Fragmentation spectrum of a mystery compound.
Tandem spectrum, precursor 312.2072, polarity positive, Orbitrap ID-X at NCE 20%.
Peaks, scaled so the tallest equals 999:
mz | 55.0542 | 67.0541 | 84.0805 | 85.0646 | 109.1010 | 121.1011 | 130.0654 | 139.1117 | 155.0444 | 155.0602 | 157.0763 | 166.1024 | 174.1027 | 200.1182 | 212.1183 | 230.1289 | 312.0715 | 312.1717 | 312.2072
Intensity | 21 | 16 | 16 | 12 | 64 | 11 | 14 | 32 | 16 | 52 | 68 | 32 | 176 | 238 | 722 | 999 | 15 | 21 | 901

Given [M+H]+, one obtains M = 312.2072 - 1.0073 = 311.1999 Da.
My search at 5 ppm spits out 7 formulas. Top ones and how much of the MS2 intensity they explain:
C11H27ClFN7 -0.4 ppm, 42%
C19H25N3O +0.5 ppm, 98%
C9H23F2N9O +1.8 ppm, 98%
C11H29N5O3S +2.6 ppm, 82%
C16H26FN3O2 -3.2 ppm, 8%
Tie-break: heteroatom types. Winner C19H25N3O (+0.5 ppm, RDBE 9); runner-up C9H23F2N9O needs more element kinds.
Interpreting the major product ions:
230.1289 C13H16N3O+, loss of C6H10
212.1183 C13H14N3+, loss of C6H12O
200.1182 C12H14N3+, loss of C7H12O
174.1027 C10H12N3+, loss of C9H14O
157.0763 C10H9N2+, loss of C9H17NO
Cleavage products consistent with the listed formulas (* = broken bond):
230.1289 *OCCC(*)NCc1ccccc1-n1ccnc1
174.1027 *NCc1ccccc1-n1ccnc1
157.0763 *Cc1ccccc1-n1ccnc1
All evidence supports C19H25N3O with the connectivity c1ccc(-n2ccnc2)c(CNC2CCOC3(CCCC3)C2)c1.
WARNING: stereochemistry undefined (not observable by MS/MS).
